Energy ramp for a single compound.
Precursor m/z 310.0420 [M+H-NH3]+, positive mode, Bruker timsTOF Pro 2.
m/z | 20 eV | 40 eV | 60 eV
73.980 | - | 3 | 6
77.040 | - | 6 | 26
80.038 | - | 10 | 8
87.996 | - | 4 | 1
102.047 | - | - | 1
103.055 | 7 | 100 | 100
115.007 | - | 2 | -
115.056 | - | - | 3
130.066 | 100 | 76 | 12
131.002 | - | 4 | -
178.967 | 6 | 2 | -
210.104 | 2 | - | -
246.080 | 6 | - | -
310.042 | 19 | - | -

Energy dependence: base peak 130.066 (C9H8N+) at low CE -> 103.055 (C8H7+) at high CE.
{"fragments": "130.066 C9H8N+; 103.055 C8H7+; 80.038 C4H4N2+; 77.040 C6H5+", "formula": "C13H15ClN4O2S", "smiles": "NC1c2ccccc2CC1NS(=O)(=O)c1c(Cl)cnn1C", "name": "N-[(1R,2R)-1-amino-2,3-dihydro-1H-inden-2-yl]-4-chloro-1-methyl-1H-pyrazole-5-sulfonamide"}
